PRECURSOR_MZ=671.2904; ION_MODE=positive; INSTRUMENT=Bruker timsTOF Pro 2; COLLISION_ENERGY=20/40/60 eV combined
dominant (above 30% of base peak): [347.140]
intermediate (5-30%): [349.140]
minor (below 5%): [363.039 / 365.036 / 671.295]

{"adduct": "[2M+Na]+", "formula": "C16H24N2O3S", "precursor_ion": "C32H48N4NaO6S2+"}
